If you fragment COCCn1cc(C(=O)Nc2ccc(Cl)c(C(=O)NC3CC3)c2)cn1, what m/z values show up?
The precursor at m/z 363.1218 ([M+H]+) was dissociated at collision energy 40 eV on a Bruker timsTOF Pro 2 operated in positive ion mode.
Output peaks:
<pre>
m/z 306.0648, Int. 30 (C14H13ClN3O3+)
m/z 276.0540, Int. 4 (C13H11ClN3O2+)
m/z 274.0395, Int. 2 (C13H9ClN3O2+)
m/z 179.9856, Int. 10 (C8H3ClNO2+)
m/z 154.9904, Int. 6
m/z 154.0063, Int. 6 (C7H5ClNO+)
m/z 153.0667, Int. 100 (C7H9N2O2+)
m/z 151.0508, Int. 7 (C7H7N2O2+)
m/z 125.0718, Int. 4 (C6H9N2O+)
m/z 121.0404, Int. 11 (C6H5N2O+)
m/z 95.0612, Int. 4 (C5H7N2+)
m/z 95.0245, Int. 8 (C4H3N2O+)
</pre>
CCS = 185.2
